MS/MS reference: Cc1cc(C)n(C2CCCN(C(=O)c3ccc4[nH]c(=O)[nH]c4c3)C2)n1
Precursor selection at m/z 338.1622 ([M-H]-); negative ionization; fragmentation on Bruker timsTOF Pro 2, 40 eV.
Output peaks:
95.061 (19, C5H7N2-), 132.033 (24), 145.041 (6, C8H5N2O-), 160.027 (4), 188.047 (34, C9H6N3O2-), 214.063 (12, C11H8N3O2-), 242.094 (100, C13H12N3O2-), 338.163 (68, C18H20N5O2-)
Ion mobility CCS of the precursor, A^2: 190.3
